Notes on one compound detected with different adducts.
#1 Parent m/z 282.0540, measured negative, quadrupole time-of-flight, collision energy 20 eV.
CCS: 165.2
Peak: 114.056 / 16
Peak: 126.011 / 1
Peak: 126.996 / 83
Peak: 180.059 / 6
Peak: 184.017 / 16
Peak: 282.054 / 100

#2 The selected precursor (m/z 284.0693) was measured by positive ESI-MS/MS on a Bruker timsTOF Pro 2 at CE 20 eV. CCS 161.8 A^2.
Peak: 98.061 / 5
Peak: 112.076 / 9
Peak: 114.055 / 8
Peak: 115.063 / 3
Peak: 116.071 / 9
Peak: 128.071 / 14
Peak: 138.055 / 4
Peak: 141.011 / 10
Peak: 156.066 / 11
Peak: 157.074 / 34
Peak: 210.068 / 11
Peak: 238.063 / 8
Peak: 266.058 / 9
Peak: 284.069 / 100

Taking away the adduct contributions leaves 283.0613 from 282.0540 as [M-H]-, 283.0620 from 284.0693 as [M+H]+.
formula	C13H14ClNO4
fragments	from the [M+H]+ precursor, 210.068 C11H13ClNO+, 157.074 C7H11NO3+, 156.066 C7H10NO3+, 141.011 C7H6ClO+, 128.071 C6H10NO2+
smiles	O=C(O)C1CCN(C(=O)COc2ccccc2Cl)C1
name	1-[2-(2-chlorophenoxy)acetyl]pyrrolidine-3-carboxylic acid
